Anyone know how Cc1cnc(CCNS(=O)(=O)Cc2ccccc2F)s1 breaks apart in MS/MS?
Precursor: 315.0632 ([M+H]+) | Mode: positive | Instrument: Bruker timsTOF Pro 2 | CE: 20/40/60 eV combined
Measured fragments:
83.0302 83
109.0458 999 C7H6F+
114.0380 147
138.0724 21
222.0754 89
251.1018 52
315.0633 241 C13H16FN2O2S2+
